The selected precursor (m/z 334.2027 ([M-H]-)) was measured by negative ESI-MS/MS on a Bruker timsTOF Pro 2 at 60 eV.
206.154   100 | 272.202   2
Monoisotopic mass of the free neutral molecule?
335.2097
Based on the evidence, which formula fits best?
C19H29NO4
Assigned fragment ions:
206.154 C13H20NO-
Predicted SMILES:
OC(=O)C1(O)CCN(C(=O)C23CC4CC(C)(CC(C)(C4)C2)C3)CC1
